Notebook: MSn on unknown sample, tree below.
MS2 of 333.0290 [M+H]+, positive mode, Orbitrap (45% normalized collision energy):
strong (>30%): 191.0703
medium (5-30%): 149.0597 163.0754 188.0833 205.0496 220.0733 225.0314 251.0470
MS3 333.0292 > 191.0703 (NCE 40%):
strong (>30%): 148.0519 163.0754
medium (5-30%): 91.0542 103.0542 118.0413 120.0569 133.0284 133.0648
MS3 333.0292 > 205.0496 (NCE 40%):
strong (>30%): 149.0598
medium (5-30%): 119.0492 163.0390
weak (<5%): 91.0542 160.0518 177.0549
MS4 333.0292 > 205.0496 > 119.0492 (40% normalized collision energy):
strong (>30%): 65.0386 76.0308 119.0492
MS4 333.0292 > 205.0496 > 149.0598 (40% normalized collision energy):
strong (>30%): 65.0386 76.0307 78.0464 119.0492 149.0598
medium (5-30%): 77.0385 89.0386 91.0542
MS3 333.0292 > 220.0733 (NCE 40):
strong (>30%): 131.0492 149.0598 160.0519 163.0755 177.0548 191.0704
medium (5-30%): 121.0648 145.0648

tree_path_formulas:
C14H15Cl2O5+ -(C3H4Cl2O2)-> C11H11O3+
C14H15Cl2O5+ -(C3H6Cl2O)-> C11H9O4+ -(C2O2)-> C9H9O2+
C14H15Cl2O5+ -(C2H3Cl2O)-> C12H12O4+
{"formula": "C14H14Cl2O5", "np_class": "Shikimates and Phenylpropanoids; Coumarins", "smiles": "COc1cc(OC)c2c(=O)oc(CC(O)C(Cl)Cl)cc2c1", "name": "3-(3,3-dichloro-2-hydroxypropyl)-6,8-dimethoxyisochromen-1-one"}
